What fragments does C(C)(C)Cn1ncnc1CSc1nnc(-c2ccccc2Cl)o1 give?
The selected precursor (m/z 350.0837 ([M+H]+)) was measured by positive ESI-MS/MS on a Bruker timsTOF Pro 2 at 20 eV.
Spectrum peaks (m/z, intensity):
x=350.084 y=63 [C15H17ClN5OS+]
x=294.022 y=8 [C11H9ClN5OS+]
x=213.081 y=74
x=170.075 y=100 [C7H12N3S+]
x=157.019 y=33
x=139.111 y=2
x=114.012 y=20 [C3H4N3S+]
